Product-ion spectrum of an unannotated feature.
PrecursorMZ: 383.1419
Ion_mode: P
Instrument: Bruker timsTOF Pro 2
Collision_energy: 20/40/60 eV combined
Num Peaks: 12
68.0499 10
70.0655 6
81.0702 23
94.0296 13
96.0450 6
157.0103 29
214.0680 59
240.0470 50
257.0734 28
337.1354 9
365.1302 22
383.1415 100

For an [M+H]+ ion, the uncharged species has mass 383.1419 - 1.0073 = 382.1346 Da.
There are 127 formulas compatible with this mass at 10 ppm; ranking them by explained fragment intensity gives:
C13H18N8O6 -0.8 ppm, 100%
C18H20F2N2O5 +1.6 ppm, 100%
C12H22N4O10 +2.7 ppm, 100%
Fragment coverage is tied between C18H20F2N2O5 and C13H18N8O6; the assignment is C18H20F2N2O5 (+1.6 ppm, RDBE 9).
Going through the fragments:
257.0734 C11H11F2N2O3+, loss of C7H10O2
240.0470 C11H8F2NO3+, loss of C7H13NO2
214.0680 C10H10F2NO2+, loss of C8H11NO3
157.0103 C7H3F2O2+, loss of C11H18N2O3
81.0702 C6H9+, loss of C12H12F2N2O5
Substructures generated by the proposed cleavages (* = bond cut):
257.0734 *NC(=O)N1CC2Oc3c(F)ccc(F)c3OC2C1
240.0470 *C(=O)N1CC2Oc3c(F)ccc(F)c3OC2C1
214.0680 *N1CC2Oc3c(F)ccc(F)c3OC2C1
81.0702 *C1CCC(*)CC1
Spectrum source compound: O=C(O)C1CCC(NC(=O)N2CC3Oc4c(F)ccc(F)c4OC3C2)CC1, C18H20F2N2O5.
